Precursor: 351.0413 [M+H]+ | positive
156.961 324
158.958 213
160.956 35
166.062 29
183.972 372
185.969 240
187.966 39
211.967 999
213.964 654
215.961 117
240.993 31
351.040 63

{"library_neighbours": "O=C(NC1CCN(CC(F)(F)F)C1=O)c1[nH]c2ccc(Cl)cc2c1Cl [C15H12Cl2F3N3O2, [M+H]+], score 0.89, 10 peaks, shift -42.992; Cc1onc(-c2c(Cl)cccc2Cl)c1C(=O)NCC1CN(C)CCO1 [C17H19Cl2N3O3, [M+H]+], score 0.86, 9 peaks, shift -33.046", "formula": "C15H12Cl2N4O2", "groups": "amide, benzene ring, indole, aryl chloride", "smiles": "O=C(NCc1nc(C2CC2)no1)c1[nH]c2ccc(Cl)cc2c1Cl", "instrument": "Bruker timsTOF Pro 2", "collision_energy": "stepped 20/40/60 eV", "ccs": "182.7"}
